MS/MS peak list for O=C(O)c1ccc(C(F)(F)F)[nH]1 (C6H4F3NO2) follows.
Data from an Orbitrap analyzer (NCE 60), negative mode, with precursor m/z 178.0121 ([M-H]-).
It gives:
**Large** 50.0031 / 74.0031 [C5N-] / 94.0093 [C5HFN-]
**Medium** 41.9981 / 42.9985 / 64.0187 [C4H2N-] / 87.0045 / 87.9998 / 112.0198 [C5H3FNO-] / 134.0228 [C5H3F3N-]
